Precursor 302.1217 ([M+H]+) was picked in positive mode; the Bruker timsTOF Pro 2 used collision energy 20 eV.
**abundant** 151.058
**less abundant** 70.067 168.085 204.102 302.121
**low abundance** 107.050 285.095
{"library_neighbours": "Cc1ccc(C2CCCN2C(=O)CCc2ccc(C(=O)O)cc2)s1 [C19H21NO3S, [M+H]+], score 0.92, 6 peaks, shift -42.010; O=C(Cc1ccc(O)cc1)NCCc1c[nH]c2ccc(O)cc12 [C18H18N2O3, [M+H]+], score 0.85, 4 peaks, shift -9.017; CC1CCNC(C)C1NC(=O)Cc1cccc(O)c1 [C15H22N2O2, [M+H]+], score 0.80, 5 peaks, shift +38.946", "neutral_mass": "301.1136", "formula": "C17H19NO2S", "precursor_ion": "C17H20NO2S+", "fragments": "204.102 C12H14NO2+; 168.085 C9H14NS+; 151.058 C9H11S+; 107.050 C7H7O+; 70.067 C4H8N+", "smiles": "Cc1ccc(C2CCCN2C(=O)Cc2cccc(O)c2)s1"}
